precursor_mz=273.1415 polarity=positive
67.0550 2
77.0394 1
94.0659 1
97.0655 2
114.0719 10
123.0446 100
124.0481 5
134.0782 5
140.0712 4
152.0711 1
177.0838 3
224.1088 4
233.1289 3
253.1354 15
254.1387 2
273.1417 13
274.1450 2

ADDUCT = [M+H]+
NEUTRAL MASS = 272.1336
FORMULA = C13H18F2N2O2
FRAGMENTS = 253.1354 C13H18FN2O2+, 224.1088 C12H15FNO2+, 134.0782 C6H10F2N+, 123.0446 C7H7O2+, 114.0719 C6H9FN+
SMILES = Cc1cc(C)c(C(=O)NCC2CCNCC2(F)F)o1
INSTRUMENT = Bruker timsTOF Pro 2
COLLISION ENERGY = 20/40/60 eV combined
CCS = 162.8
